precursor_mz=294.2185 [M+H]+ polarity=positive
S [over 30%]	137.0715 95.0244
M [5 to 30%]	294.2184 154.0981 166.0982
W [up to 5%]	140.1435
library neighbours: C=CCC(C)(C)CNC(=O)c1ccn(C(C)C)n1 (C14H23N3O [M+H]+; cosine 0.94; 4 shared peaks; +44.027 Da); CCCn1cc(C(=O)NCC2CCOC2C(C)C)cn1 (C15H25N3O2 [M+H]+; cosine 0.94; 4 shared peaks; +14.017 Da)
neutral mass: 293.2103
formula: C16H27N3O2
fragments: 154.0981 C7H12N3O+, 137.0715 C7H9N2O+, 95.0244 C4H3N2O+
groups: amide, pyrazole
smiles: CCCn1cc(C(=O)NCC2CCOC2C(C)(C)C)cn1
instrument: Bruker timsTOF Pro 2
collision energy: 20/40/60 eV combined
ccs: 175.3
